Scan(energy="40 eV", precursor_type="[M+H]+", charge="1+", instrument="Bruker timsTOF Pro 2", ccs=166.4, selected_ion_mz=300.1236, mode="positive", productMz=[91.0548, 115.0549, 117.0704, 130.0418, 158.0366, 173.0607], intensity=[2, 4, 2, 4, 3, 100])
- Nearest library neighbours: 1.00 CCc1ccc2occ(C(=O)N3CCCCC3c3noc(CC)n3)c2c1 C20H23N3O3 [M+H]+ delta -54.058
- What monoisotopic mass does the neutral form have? 299.1158
- Empirical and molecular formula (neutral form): C17H17NO4
- What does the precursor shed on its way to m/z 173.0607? C6H9NO2
- Connectivity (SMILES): C#CCC(NC(=O)c1coc2ccc(CC)cc12)C(=O)OC
